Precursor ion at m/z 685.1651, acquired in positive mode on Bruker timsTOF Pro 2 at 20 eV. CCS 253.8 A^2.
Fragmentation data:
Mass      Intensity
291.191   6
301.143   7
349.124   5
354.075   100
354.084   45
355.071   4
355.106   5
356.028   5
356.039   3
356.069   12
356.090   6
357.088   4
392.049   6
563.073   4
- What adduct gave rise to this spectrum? [2M+Na]+
- Formula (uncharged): C14H18FNO5S
- How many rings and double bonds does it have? 6
